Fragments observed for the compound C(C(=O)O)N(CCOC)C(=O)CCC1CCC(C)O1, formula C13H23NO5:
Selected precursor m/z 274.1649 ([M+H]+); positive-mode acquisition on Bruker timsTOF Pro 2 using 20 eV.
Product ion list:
(274.165, 0.26) [C13H24NO5+] / (242.139, 0.11) [C12H20NO4+] / (141.091, 1.00) [C8H13O2+] / (134.082, 0.68) [C5H12NO3+] / (123.081, 1.00) [C8H11O+] / (102.055, 0.09) [C4H8NO2+] / (99.081, 0.05) [C6H11O+] / (95.086, 0.32) [C7H11+] / (88.075, 0.06) [C4H10NO+] / (85.028, 0.03) [C4H5O2+] / (81.070, 0.29) [C6H9+] / (79.054, 0.04) [C6H7+]
